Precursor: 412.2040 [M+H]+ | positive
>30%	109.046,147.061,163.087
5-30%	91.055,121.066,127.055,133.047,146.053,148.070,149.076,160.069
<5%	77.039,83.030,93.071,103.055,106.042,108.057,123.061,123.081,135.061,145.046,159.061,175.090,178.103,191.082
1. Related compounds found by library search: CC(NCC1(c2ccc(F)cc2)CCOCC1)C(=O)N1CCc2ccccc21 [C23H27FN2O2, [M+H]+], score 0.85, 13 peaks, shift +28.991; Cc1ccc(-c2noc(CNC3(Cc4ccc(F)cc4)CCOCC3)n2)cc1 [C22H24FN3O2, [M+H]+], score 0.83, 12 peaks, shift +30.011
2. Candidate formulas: C12H29ClF3N7O3 (-1.3 ppm), C23H26FN3O3 (+2.2 ppm), C16H31FN3O6P (+8.0 ppm); 90 CHNOPSFCl formulas within 10 ppm
3. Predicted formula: C23H26FN3O3
4. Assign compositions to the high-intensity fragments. 149.076 C10H10F+; 147.061 C10H8F+; 109.046 C7H6F+
5. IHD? 12
6. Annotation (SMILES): COc1cc(-c2noc(CNC3(Cc4ccc(F)cc4)CCOCC3)n2)ccc1C
7. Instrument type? Bruker timsTOF Pro 2
8. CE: 60 eV
9. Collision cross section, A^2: 203.1
